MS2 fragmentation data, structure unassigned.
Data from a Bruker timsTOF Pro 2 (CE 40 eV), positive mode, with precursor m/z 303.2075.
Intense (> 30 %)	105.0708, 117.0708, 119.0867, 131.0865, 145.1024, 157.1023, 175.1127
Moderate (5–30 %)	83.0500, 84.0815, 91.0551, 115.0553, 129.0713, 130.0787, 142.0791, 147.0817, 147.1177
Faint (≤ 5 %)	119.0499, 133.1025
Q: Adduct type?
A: [M+H]+
Q: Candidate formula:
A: C18H26N2O2
Q: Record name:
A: 1-[4-(4-methylphenyl)oxane-4-carbonyl]piperidin-3-amine
Q: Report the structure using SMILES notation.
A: Cc1ccc(C2(C(=O)N3CCCC(N)C3)CCOCC2)cc1
